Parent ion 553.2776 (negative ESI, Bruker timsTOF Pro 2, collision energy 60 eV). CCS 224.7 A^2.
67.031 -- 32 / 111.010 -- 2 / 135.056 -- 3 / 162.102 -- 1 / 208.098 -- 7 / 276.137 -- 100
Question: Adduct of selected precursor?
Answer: [2M-H]-
Question: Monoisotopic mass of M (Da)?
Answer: 277.1426
Question: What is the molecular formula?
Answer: C14H19N3O3
Question: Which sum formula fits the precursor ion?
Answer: C28H37N6O6-
Question: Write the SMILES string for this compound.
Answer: CC1CCN(C(=O)C2CC2C(=O)O)CC1n1ccnc1
Question: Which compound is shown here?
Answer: 2-[3-(1H-imidazol-1-yl)-4-methylpiperidine-1-carbonyl]cyclopropane-1-carboxylic acid
